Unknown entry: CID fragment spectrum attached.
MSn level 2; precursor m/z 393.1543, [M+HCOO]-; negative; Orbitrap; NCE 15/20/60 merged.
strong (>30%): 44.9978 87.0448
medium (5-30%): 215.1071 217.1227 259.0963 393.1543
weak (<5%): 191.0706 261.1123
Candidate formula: C19H24O6. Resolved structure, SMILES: C=C1C(=O)OC2C=C(C)C(=O)C=CC(C)(O)CC(OC(=O)C(C)C)C12. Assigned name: tagitinin C.
